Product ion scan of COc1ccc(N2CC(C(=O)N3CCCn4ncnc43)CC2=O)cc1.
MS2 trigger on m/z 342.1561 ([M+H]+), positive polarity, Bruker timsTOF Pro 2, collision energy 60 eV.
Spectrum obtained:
(77.0389,10) | (93.0576,8) | (97.0511,26) | (108.0573,17) | (121.0528,20) | (122.0605,27) | (125.0826,100) | (130.0655,6) | (134.0241,6) | (136.0764,63) | (137.0824,34) | (147.0683,8) | (149.0481,8) | (179.0932,16) | (190.0866,5) | (191.0932,13)
CCS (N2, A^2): 184.1
